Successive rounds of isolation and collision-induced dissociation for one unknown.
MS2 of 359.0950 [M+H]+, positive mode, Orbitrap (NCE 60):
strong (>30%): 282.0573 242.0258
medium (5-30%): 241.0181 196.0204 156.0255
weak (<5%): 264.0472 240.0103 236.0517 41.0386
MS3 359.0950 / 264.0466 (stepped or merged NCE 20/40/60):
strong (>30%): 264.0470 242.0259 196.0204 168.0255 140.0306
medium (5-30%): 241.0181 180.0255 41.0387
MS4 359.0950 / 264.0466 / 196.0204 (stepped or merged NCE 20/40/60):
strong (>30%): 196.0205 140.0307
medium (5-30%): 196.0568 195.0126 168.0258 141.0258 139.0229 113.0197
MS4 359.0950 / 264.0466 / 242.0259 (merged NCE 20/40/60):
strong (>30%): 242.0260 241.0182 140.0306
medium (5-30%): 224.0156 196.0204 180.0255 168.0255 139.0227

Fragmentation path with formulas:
C17H13F2N4O3+, minus C4H5N3 gives C13H8F2NO3+, minus C4H4O gives C9H4F2NO2+
C17H13F2N4O3+, minus C4H5N3 gives C13H8F2NO3+, minus FH3 gives C13H5FNO3+
Formula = C17H12F2N4O3
Smiles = CC1COc2c(F)c(F)cc3c(=O)c(C(=O)Nc4ncccn4)cn1c23
